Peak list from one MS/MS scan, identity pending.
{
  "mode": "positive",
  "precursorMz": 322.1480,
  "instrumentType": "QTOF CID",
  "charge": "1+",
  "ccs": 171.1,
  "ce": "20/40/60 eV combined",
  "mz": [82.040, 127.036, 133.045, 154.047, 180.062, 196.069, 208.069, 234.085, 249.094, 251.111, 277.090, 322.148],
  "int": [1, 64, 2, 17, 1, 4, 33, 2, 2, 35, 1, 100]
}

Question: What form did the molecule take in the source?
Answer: [M+H]+
Question: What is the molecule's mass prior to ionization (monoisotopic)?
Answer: 321.1401
Question: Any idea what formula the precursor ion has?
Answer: C15H18F2N5O+
Question: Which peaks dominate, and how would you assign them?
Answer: 251.111 C12H13F2N4+; 208.069 C10H8F2N3+; 196.069 C9H8F2N3+; 127.036 C7H5F2+
Question: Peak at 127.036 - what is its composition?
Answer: C7H5F2+
Question: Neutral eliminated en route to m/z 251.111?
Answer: C3H5NO
Question: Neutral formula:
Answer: C15H17F2N5O
Question: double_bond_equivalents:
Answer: 9
Question: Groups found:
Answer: urea, benzene ring, aryl fluoride
Question: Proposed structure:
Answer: CCNC(=O)N1CCn2c(Cc3c(F)cccc3F)nnc2C1
